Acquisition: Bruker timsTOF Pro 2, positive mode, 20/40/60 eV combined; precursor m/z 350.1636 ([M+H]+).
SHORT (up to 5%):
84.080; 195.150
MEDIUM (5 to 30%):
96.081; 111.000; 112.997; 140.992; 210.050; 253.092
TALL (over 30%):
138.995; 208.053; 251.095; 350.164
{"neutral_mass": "349.1557", "fragments": "251.095 C13H16ClN2O+; 208.053 C11H11ClNO+; 138.995 C7H4ClO+; 111.000 C6H4Cl+; 96.081 C6H10N+; 84.080 C5H10N+", "diagnostic_ions": "84.080 = tetrahydropyridinium (piperidine type)", "formula": "C18H24ClN3O2", "groups": "amide, tertiary amine, benzene ring, piperidine, pyrrolidine, aryl chloride", "smiles": "O=C(NC1CCN(CC(=O)N2CCCC2)CC1)c1cccc(Cl)c1"}
